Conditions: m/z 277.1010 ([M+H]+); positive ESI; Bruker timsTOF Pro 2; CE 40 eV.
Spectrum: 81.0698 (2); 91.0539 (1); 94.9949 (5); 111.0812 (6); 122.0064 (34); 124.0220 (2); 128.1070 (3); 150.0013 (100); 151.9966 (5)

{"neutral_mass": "276.0932", "precursor_ion": "C14H17N2O2S+", "fragments": "150.0013 C7H4NOS+, 128.1070 C7H14NO+, 122.0064 C6H4NS+, 111.0812 C7H11O+", "formula": "C14H16N2O2S", "rdbe": "8", "groups": "amide; thiophene", "smiles": "O=C(NC1CC12CCOCC2)c1cc2sccc2[nH]1"}
